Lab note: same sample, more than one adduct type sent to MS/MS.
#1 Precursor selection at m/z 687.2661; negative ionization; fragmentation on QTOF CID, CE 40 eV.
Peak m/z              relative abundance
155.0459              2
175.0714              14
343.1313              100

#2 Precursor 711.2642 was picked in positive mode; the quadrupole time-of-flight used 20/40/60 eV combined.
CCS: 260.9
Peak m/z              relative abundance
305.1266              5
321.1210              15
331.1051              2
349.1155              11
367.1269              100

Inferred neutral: 344.1367 from 687.2661 as [2M-H]-; 344.1375 from 711.2642 as [2M+Na]+
Question: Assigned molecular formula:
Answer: C18H20N2O5
Question: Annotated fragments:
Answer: from the [2M-H]- precursor, 343.1313 C18H19N2O5-; 175.0714 C6H11N2O4-
Question: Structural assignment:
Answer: CC(O)(CNC(=O)CNC(=O)Cc1cccc2ccccc12)C(=O)O
Question: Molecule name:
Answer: 2-hydroxy-2-methyl-3-{2-[2-(naphthalen-1-yl)acetamido]acetamido}propanoic acid
